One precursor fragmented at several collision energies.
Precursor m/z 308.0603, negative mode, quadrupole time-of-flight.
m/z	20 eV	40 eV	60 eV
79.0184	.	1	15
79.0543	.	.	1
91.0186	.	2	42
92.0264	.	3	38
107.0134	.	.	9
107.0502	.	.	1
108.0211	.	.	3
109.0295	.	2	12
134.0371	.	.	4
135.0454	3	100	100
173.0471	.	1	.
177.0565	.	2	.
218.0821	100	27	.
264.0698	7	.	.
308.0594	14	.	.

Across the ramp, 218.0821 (C12H12NO3-) is the base peak at the low end and 135.0454 (C8H7O2-) at the high end.
1. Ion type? [M-H]-
2. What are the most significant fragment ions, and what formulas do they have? 218.0821 C12H12NO3-, 135.0454 C8H7O2-, 109.0295 C6H5O2-, 92.0264 C6H4O-, 91.0186 C6H3O-, 79.0184 C5H3O-
3. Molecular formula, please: C14H15NO5S
4. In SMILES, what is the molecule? O=C(NC1(C(=O)O)CCSC1)c1cccc2c1OCCO2
